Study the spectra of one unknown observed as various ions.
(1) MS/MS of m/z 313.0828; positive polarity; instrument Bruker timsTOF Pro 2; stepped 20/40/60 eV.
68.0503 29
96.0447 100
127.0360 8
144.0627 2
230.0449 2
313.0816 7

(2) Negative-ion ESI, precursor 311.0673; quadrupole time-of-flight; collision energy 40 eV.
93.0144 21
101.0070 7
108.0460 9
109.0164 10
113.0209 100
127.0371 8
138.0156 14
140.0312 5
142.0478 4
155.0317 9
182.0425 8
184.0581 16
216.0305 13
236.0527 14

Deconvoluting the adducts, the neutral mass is 312.0755 from 313.0828 as [M+H]+, 312.0746 from 311.0673 as [M-H]-.
Formula	C14H14F2N2O2S
Fragments	from the [M-H]- precursor, 216.0305 C9H8F2NOS-, 184.0581 C9H8F2NO-, 155.0317 C8H5F2O-, 113.0209 C6H3F2-, 93.0144 C6H2F-
Smiles	Cc1nocc1CSCC(=O)NCc1cc(F)cc(F)c1
